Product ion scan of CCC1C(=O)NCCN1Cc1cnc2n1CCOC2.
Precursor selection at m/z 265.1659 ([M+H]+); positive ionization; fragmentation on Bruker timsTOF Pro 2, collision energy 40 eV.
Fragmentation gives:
81.0446 8
84.0805 15
95.0606 14
96.0813 4
109.0758 4
113.1077 51
125.0711 100
137.0711 27
141.1023 5
